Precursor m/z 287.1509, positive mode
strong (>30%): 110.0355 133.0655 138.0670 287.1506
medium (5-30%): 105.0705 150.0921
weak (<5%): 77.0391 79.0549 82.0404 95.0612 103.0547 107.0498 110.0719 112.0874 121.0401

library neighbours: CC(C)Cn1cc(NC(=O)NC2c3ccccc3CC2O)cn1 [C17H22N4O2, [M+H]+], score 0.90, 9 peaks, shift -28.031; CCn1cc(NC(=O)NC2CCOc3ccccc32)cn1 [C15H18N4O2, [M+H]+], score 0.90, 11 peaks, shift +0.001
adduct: [M+H]+
neutral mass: 286.1430
candidate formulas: C9H24Cl2N6 (-1.1 ppm), C15H18N4O2 (+2.3 ppm), C14H22O6 (+6.9 ppm), C12H22N4O2S (-9.5 ppm); 23 CHNOPSFCl formulas within 10 ppm
formula: C15H18N4O2
smiles: C1(NC(=O)Nc2cnn(CC)c2)COc2ccccc2C1
name: 1-(3,4-dihydro-2H-1-benzopyran-3-yl)-3-(1-ethyl-1H-pyrazol-4-yl)urea
instrument: Bruker timsTOF Pro 2
collision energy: stepped 20/40/60 eV
ccs: 177.6
